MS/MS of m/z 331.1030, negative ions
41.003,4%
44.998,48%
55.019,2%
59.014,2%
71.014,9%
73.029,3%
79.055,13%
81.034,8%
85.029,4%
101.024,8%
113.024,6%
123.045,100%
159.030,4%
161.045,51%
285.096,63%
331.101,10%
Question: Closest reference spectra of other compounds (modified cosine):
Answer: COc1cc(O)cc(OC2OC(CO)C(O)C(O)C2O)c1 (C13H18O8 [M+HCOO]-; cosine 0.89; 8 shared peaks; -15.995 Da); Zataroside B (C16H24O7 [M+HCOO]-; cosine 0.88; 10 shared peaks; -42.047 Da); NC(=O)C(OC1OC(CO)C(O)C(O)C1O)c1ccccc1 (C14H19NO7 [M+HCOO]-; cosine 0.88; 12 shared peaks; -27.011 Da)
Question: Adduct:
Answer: [M+HCOO]-
Question: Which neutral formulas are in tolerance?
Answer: C11H20F2O4S (-0.8 ppm), C13H18O7 (-1.6 ppm), C11H24Cl2N2S (+3.7 ppm); 18 CHNOPSFCl formulas within 5 ppm
Question: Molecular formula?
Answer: C13H18O7
Question: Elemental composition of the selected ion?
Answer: C14H19O9-
Question: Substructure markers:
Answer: 113.024 = hexuronic-acid or hexose ring fragment
Question: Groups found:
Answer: phenol, alcohol, glycoside, benzene ring
Question: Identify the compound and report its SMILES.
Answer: C1(CO)OC(Oc2cc(C)cc(O)c2)C(O)C(O)C1O
Question: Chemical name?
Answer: Orcinol glucoside
Question: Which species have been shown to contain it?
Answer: Molineria capitulata, Helichrysum arenarium, Curculigo orchioides, Curculigo breviscapa
Question: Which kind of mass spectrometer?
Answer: Orbitrap ID-X
Question: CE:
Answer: stepped or merged NCE 15/20/60
